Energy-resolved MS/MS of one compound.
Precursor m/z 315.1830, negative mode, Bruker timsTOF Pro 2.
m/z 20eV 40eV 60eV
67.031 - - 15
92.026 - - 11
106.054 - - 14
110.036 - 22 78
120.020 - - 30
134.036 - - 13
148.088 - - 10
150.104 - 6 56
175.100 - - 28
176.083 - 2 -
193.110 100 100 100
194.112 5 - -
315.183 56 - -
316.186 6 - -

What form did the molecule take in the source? [M-H]-
For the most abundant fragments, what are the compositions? 193.110 C9H13N4O-; 175.100 C9H11N4-; 150.104 C8H12N3-; 148.088 C8H10N3-; 134.036 C6H4N3O-; 120.020 C5H2N3O-; 110.036 C4H4N3O-; 106.054 C6H6N2-
Formula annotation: C17H24N4O2
2D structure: NC(=O)c1cn[nH]c1C1CCCCN1C(=O)CC1=CCCCC1
